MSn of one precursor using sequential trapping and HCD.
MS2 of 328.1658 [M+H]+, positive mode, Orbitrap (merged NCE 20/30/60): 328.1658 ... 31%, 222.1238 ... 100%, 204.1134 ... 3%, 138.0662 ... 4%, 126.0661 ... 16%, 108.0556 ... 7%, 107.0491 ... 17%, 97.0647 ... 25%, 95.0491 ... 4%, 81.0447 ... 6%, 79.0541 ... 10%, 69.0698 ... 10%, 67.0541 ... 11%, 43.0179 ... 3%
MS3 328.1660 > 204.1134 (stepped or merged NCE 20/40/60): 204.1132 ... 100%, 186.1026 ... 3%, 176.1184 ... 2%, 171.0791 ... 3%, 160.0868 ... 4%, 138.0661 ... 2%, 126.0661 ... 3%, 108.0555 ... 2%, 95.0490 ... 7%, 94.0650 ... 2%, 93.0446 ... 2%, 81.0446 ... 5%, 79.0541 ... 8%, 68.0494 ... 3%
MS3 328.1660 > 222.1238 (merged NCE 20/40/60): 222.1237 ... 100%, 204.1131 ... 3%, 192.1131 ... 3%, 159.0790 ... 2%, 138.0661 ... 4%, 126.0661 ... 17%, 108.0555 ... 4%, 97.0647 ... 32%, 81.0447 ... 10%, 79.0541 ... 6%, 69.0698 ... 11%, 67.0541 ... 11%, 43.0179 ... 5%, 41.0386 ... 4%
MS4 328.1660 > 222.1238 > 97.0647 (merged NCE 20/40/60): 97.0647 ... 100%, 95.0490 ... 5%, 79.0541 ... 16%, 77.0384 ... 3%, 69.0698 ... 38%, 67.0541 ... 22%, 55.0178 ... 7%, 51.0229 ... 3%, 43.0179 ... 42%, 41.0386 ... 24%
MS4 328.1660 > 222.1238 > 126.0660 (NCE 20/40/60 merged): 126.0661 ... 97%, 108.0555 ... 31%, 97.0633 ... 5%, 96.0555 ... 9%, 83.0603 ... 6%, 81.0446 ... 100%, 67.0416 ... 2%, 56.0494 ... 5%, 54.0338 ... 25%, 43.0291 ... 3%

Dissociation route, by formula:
C18H22N3O3+ -(C7H8O2)-> C11H14N3O+
C18H22N3O3+ -(C7H6O)-> C11H16N3O2+ -(C5H7N3O)-> C6H9O+
C18H22N3O3+ -(C7H6O)-> C11H16N3O2+ -(C6H8O)-> C5H8N3O+
Q: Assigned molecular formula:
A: C18H21N3O3
Q: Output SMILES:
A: OCc1ccnc(N2Cc3ccccc3OC3(CCOCC3)C2)n1
